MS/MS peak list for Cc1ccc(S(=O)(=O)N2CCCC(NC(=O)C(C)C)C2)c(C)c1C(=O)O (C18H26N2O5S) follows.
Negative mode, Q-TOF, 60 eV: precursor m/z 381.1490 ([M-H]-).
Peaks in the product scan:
169.135 100 C9H17N2O-
86.061 31 C4H8NO-
167.119 21 C9H15N2O-
184.044 15 C8H10NO2S-
169.033 10 C8H9O2S-
105.071 9 C8H9-
63.962 3 O2S-
